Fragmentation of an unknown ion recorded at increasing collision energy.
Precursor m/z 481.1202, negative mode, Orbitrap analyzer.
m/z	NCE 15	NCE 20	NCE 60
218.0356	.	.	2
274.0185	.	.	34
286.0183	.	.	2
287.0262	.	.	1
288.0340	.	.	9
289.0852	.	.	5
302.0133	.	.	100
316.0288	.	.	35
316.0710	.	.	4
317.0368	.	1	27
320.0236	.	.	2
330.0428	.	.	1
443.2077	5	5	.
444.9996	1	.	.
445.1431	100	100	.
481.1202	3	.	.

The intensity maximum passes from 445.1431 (C22H23ClFN4O3-) at low energy to 302.0133 (C14H6ClFN3O2-) at high energy.
Adduct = [M+Cl]-
Fragments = 445.1431 C22H23ClFN4O3-; 302.0133 C14H6ClFN3O2-; 274.0185 C13H6ClFN3O-
Formula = C22H24ClFN4O3
Smiles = COc1cc2ncnc(Nc3ccc(F)c(Cl)c3)c2cc1OCCCN1CCOCC1
Name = Gefitinib
